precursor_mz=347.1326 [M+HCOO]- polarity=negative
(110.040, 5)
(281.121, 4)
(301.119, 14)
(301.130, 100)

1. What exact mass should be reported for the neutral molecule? 302.1354
2. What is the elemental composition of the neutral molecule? C13H17F3N4O
3. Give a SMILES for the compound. Cc1cc(NCC23CNCC2(C(F)(F)F)C3)nc(CO)n1
4. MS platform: Bruker timsTOF Pro 2
5. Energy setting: 20 eV
6. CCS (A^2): 188.7
